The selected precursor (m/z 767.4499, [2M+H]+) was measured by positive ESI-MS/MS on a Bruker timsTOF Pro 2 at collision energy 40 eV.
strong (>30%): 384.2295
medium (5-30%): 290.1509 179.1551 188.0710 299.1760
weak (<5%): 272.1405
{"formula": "C22H29N3O3", "fragments": "384.2295 C22H30N3O3+, 299.1760 C18H23N2O2+, 290.1509 C15H20N3O3+, 188.0710 C11H10NO2+, 179.1551 C11H19N2+", "rdbe": "10", "smiles": "CC(=O)N1CCN(C(=O)c2ccc3c(c2)NC(=O)C3(C)C)CC12CCCCC2"}
